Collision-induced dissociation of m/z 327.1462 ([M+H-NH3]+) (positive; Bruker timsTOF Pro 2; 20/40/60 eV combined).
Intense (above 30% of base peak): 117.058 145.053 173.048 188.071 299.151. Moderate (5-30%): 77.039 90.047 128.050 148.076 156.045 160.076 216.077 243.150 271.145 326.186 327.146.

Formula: C17H21N5O3
Smiles: COc1ccc(-n2nnc(C(=O)N3CCCCC3C(N)=O)c2C)cc1
